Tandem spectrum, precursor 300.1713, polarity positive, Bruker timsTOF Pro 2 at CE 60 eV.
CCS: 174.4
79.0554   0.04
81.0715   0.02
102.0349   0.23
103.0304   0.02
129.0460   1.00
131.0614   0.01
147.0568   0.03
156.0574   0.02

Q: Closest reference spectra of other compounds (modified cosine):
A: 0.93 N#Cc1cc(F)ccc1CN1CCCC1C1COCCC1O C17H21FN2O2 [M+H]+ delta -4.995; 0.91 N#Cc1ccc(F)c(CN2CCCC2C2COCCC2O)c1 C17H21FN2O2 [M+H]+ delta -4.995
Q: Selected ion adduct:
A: [M+H]+
Q: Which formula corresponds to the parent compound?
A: C17H21N3O2
Q: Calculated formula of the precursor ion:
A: C17H22N3O2+
Q: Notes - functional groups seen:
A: amide, pyridine
Q: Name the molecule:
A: N-[(2,2-dimethyloxan-4-yl)methyl]-1,8-naphthyridine-2-carboxamide
Q: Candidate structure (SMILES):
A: CC1(C)CC(CNC(=O)c2ccc3cccnc3n2)CCO1
